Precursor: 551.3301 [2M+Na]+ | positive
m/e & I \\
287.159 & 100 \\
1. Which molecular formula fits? C12H20N6O
2. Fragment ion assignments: 287.159 C12H20N6NaO+
3. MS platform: Bruker timsTOF Pro 2
4. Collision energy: 20 eV
5. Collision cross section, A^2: 229.8
